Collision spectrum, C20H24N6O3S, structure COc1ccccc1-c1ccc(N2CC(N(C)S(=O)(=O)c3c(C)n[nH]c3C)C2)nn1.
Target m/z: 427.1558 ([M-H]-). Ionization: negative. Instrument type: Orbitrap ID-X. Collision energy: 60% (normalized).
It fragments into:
(55.018 3); (94.053 21) = C5H6N2-; (95.061 11) = C5H7N2-
(107.061 4); (110.048 22); (135.080 100) = C7H9N3-
(150.103 37); (158.015 46); (185.059 17)
(198.067 17); (200.083 11); (210.066 5)
